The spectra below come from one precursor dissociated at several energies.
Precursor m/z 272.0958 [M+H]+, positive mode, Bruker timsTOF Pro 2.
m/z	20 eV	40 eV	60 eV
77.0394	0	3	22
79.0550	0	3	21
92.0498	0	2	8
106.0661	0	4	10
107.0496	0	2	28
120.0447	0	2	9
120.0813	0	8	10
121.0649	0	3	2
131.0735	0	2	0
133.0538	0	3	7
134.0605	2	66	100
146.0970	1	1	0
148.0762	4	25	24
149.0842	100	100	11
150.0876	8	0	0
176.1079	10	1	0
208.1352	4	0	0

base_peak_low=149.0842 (C9H11NO+); base_peak_high=134.0605 (C8H8NO+)
Predicted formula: C12H17NO4S. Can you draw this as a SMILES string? COCCS(=O)(=O)N1CCOc2cc(C)ccc21.
